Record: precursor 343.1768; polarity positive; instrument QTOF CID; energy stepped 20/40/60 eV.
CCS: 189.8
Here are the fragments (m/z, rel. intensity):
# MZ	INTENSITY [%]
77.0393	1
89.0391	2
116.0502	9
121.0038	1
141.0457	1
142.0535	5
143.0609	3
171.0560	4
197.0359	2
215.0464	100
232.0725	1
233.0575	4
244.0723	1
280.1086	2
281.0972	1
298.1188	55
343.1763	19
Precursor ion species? [M+H]+. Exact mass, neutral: 342.1692. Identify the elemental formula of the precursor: C18H23N4O3+. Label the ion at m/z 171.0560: C10H7N2O+. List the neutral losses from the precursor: C2H7N (dimethylamine or ethylamine) to 298.1188. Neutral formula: C18H22N4O3. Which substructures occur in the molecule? carboxylic acid, amide, tertiary amine, benzene ring, pyrazole. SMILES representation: CN(C)C(CNC(=O)c1cc(C(=O)O)n(-c2ccccc2)n1)C1CC1.
